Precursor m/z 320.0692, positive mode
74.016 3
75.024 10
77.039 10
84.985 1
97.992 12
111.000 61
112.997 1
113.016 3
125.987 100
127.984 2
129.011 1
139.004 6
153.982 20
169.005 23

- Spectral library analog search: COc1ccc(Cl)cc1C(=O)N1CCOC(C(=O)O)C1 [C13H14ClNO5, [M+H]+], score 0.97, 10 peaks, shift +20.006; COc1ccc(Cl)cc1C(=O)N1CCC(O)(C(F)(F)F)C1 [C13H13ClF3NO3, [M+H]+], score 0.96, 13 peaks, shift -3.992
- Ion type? [M+H]+
- Which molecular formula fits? C16H14ClNO4
- Can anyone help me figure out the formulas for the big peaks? 169.005 C8H6ClO2+; 153.982 C7H3ClO2+; 125.987 C6H3ClO+; 111.000 C6H4Cl+; 97.992 C5H3Cl+; 77.039 C6H5+; 75.024 C6H3+; 74.016 C6H2+
- Anything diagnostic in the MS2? 77.039 = phenyl
- Propose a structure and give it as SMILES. COC(=O)c1ccc(NC(=O)c2cc(Cl)ccc2OC)cc1
- Instrument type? Bruker timsTOF Pro 2
- CE: 60 eV
- Collision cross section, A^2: 177.3
